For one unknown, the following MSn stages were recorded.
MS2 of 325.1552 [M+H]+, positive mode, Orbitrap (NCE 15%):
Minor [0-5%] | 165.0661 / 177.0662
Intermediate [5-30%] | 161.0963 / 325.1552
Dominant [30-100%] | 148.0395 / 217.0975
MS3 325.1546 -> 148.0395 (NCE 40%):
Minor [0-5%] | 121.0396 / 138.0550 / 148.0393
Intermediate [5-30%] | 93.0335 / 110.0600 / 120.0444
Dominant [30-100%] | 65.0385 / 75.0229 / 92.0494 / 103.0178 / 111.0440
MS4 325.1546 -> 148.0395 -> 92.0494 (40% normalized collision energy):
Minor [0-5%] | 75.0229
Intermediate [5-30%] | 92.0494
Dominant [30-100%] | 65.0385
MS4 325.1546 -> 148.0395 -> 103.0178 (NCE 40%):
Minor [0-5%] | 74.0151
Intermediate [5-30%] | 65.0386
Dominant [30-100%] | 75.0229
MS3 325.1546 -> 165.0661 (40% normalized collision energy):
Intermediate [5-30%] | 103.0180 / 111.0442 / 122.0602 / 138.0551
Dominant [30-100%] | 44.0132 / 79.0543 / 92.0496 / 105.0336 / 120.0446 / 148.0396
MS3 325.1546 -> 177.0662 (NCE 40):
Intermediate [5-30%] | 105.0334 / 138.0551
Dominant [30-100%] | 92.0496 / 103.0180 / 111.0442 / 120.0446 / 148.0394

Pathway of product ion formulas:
C19H21N2O3+ -(C11H15NO)-> C8H6NO2+ -(C2O2)-> C6H6N+
C19H21N2O3+ -(C11H15NO)-> C8H6NO2+ -(CH3NO)-> C7H3O+
C19H21N2O3+ -(C11H12O)-> C8H9N2O2+
C19H21N2O3+ -(C10H12O)-> C9H9N2O2+
Question: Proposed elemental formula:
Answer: C19H20N2O3
Question: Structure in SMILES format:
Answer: COc1ccccc1C1CCCN1C(=O)c1cccc(C(N)=O)c1
